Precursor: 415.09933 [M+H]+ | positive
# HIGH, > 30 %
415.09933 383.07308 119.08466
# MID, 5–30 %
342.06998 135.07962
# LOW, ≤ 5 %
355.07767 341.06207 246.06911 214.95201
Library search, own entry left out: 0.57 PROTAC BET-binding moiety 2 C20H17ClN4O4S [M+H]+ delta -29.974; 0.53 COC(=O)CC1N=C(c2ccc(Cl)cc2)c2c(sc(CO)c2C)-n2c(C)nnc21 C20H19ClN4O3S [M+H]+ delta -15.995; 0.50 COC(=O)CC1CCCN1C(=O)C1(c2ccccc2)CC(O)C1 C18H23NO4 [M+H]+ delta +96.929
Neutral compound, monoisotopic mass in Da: 414.0917
Formulas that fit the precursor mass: C20H19ClN4O2S (+0.8 ppm), C19H17F3O7 (-1.4 ppm), C18H15FN6O3S (+2.5 ppm); 136 CHNOPSFCl formulas within 5 ppm
What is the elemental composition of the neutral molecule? C20H19ClN4O2S
Parent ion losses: CH4O (methanol) to 383.07308
Likely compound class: Organoheterocyclic compounds > Thienodiazepines
Groups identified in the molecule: ester; methoxy; benzene ring; thiophene; aryl chloride
In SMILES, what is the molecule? COC(=O)CC1N=C(c2ccc(Cl)cc2)c2c(sc(C)c2C)-n2c(C)nnc21
Which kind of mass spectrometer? Orbitrap ID-X
Energy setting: NCE 20
